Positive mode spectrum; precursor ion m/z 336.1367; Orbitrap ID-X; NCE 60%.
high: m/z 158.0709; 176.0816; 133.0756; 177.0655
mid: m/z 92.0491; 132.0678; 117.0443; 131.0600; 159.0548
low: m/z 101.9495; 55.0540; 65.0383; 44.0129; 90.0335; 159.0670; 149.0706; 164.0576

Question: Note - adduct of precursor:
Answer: [M+H]+
Question: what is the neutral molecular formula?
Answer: C16H21N3O3S
Question: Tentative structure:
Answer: Cn1cnc2cc(C(=O)NS(=O)(=O)CC3CCCCC3)ccc21
